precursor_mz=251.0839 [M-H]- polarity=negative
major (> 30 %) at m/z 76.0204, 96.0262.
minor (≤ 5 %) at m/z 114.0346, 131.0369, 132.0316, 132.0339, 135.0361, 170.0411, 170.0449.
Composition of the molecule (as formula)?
C12H13FN2O3
Substructures:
carboxylic acid; amide; pyridine; aryl fluoride
Top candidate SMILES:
O=C(O)CN(CC1CC1)C(=O)c1cncc(F)c1
Instrument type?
Bruker timsTOF Pro 2
Energy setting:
60 eV
CCS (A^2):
156.4
